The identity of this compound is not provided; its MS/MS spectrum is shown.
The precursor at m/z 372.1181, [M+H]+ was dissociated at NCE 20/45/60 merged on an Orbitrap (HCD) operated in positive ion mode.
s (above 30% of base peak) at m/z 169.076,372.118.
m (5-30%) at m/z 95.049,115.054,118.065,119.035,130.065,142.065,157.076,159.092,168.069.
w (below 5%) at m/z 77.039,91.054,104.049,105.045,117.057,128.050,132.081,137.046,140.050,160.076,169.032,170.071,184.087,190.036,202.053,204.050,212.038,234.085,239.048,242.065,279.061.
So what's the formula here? C17H12F3N7. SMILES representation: FC(F)(F)c1nc(N2Cc3cnn(-c4ccccc4)c3C2)c2[nH]cnc2n1.
